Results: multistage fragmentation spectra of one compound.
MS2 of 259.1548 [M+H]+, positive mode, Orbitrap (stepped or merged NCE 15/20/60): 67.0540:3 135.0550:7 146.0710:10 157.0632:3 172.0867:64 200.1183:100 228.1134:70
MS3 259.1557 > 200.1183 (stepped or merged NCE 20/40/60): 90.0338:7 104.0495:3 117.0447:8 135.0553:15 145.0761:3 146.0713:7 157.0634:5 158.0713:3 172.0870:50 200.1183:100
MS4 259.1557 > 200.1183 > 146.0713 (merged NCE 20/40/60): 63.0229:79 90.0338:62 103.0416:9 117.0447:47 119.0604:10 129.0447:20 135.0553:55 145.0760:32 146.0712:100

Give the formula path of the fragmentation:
C14H19N4O+ -(C2H5NO)-> C12H14N3+ -(C4H6)-> C8H8N3+
formula	C14H18N4O
smiles	CNC(=O)C1CCCCN1c1ccc(C#N)c(C)n1
